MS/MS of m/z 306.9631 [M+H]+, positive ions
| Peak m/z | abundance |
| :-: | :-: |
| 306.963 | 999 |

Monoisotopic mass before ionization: 305.9559. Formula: C13H8BrClN2. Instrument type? Orbitrap ID-X. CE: NCE 20%.
